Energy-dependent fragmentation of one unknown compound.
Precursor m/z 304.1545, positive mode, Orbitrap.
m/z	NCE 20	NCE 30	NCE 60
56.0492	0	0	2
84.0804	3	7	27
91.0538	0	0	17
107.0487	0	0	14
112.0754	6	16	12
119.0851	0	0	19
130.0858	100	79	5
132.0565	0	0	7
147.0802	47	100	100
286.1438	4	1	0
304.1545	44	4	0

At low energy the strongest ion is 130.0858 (C6H12NO2+), but at high energy 147.0802 (C10H11O+) outgrows it.
Adduct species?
[M+H]+
Dominant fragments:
147.0802 C10H11O+; 130.0858 C6H12NO2+; 119.0851 C9H11+; 112.0754 C6H10NO+; 107.0487 C7H7O+; 91.0538 C7H7+; 84.0804 C5H10N+
Formula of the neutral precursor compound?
C17H21NO4
Putative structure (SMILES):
C(=O)(C1CCCc2c(O)cccc21)N1CCCC(C(=O)O)C1
